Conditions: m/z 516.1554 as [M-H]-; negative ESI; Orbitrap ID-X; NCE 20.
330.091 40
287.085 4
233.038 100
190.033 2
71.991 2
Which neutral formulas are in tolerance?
C21H29FN3O9P (+0.3 ppm), C23H27N5O7S (-0.9 ppm), C14H35ClF2N7O3PS2 (-2.0 ppm), C19H29F2NO13 (+3.8 ppm), C19H35NO11S2 (-4.8 ppm); 211 CHNOPSFCl formulas within 5 ppm
Deduce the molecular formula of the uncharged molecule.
C23H27N5O7S
Looking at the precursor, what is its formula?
C23H26N5O7S-
Q: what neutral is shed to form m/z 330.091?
C7H10N2O4
State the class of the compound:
Amino acids, peptides, and analogues
What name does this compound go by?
piperacillin
Connectivity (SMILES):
CCN1CCN(C(=O)NC(C(=O)NC2C(=O)N3C2SC(C)(C)C3C(=O)O)c2ccccc2)C(=O)C1=O
